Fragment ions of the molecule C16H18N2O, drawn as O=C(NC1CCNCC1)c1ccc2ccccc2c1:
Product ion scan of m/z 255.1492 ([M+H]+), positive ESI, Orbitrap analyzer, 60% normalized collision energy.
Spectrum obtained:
+++, over 30%: 145.064 155.049 155.060
++, 5 to 30%: 55.054 56.049 84.080 127.054
+, up to 5%: 103.054 117.070
